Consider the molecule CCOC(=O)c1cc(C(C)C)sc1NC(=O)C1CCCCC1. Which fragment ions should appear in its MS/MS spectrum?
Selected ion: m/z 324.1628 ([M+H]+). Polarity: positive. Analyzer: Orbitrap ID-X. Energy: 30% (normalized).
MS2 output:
55.054	7.5 C4H7+
83.085	100.0 C6H11+
98.096	11.0 C6H12N+
111.080	5.0 C7H11O+
168.047	34.5 C8H10NOS+
181.065	13.7
278.121	47.5 C15H20NO2S+
